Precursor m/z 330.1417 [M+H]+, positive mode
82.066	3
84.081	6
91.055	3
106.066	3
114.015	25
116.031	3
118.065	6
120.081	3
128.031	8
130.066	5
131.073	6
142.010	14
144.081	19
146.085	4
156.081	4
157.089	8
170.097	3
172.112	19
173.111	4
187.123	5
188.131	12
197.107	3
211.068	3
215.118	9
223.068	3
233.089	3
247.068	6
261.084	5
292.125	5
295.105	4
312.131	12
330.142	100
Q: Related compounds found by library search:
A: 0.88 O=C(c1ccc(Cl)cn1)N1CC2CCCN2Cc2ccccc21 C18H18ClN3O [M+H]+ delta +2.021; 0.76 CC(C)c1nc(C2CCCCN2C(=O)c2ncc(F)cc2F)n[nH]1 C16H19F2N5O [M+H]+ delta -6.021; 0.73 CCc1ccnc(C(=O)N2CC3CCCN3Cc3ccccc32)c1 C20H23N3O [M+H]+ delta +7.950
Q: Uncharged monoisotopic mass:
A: 329.1340
Q: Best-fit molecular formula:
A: C18H17F2N3O
Q: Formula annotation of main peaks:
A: 172.112 C12H14N+; 144.081 C10H10N+; 114.015 C5H2F2N+
Q: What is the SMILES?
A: O=C(c1ncc(F)cc1F)N1CC2CCCN2Cc2ccccc21
Q: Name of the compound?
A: 9-(3,5-difluoropyridine-2-carbonyl)-3,9-diazatricyclo[8.4.0.0,3,7]tetradeca-1(14),10,12-triene
Q: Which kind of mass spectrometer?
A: Bruker timsTOF Pro 2
Q: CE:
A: stepped 20/40/60 eV
Q: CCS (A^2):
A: 168.7
